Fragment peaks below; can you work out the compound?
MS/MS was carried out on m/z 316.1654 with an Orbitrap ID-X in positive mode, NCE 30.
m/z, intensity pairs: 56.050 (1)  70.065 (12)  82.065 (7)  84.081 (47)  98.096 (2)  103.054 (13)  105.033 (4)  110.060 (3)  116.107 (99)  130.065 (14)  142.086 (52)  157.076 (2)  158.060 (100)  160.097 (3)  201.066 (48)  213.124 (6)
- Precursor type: [M+H]+
- Propose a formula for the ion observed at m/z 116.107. C6H14NO+
- Mass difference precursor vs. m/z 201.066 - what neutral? C6H13NO
- What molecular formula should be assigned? C17H21N3O3
- Total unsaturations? 9
- What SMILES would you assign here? COC1CCCN(C(=O)NCc2coc(-c3ccccc3)n2)C1
